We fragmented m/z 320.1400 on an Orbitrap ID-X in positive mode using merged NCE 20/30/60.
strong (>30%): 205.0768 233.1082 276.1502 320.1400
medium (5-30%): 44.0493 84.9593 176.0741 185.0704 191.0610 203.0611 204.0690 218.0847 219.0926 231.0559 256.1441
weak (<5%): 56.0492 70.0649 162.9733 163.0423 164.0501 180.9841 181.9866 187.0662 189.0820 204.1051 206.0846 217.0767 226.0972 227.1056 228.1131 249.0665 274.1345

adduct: [M+H]+
neutral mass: 319.1332
precursor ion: C16H19FN3O3+
fragments: 276.1502 C15H19FN3O+, 233.1082 C13H14FN2O+, 205.0768 C11H10FN2O+
neutral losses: CO2 (carbon dioxide) to 276.1502
formula: C16H18FN3O3
rdbe: 9
class: Quinolines and derivatives / Quinoline carboxylic acids
groups: carboxylic acid; secondary amine; aniline nitrogen; benzene ring; pyridine; piperazine; aryl fluoride
name: norfloxacin
smiles: CCn1cc(C(=O)O)c(=O)c2cc(F)c(N3CCNCC3)cc21
